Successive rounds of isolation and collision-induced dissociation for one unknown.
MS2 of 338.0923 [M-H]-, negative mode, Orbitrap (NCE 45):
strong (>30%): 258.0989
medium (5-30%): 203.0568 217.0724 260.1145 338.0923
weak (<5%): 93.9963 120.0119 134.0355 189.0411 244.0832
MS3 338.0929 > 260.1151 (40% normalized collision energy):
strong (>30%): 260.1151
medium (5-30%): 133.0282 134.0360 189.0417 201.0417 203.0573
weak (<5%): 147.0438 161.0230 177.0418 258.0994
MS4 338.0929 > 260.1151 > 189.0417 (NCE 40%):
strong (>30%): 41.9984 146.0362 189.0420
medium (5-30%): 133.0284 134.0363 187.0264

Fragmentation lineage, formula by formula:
C13H16N5O4S- -(CH2O2S)-> C12H14N5O2- -(C4H9N)-> C8H5N4O2-
1. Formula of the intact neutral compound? C13H17N5O4S
2. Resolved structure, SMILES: CC1CN(C(=O)c2cnc3[nH]c(=O)[nH]c3c2)CCN1S(C)(=O)=O
